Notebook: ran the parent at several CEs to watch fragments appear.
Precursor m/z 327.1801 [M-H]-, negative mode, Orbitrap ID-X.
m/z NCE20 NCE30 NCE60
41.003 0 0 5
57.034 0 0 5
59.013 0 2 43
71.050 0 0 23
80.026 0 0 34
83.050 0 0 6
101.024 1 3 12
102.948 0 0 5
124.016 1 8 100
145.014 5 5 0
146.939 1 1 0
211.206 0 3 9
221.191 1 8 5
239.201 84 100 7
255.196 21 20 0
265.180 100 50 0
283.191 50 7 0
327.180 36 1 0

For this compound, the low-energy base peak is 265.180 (C16H25O3-) and the high-energy base peak is 124.016 (C6H4O3-).
Best-fit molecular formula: C17H28O6. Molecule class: Organic acids and derivatives > Carboxylic acids and derivatives > Tricarboxylic acids and derivatives. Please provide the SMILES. CCCCCCCCCCC(C(=O)O)C1(C(=O)O)CCC(=O)O1. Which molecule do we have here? Spiculisporic acid.
